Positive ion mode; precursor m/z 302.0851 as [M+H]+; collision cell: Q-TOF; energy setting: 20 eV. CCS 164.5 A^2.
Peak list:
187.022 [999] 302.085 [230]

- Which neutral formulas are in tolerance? C16H15NO3S (+1.9 ppm), C11H10F3N5O2 (-2.8 ppm), C8H12ClN9O2 (-8.1 ppm); 45 CHNOPSFCl formulas within 10 ppm
- Based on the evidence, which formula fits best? C16H15NO3S
- Exercise: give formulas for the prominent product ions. 187.022 C11H7OS+
- Enter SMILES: O=C(O)C1CCN(C(=O)c2sccc2-c2ccccc2)C1
